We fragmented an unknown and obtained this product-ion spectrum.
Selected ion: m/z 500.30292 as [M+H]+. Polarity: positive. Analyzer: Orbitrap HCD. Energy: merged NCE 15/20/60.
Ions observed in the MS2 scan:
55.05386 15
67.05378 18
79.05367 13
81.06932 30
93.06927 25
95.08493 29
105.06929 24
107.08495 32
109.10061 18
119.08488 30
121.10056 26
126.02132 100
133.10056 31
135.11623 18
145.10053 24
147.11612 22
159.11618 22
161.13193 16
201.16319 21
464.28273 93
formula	C26H45NO6S
smiles	CC(CCC(=O)NCCS(=O)(=O)O)C1CCC2C3C(O)CC4CC(O)CCC4(C)C3CCC12C
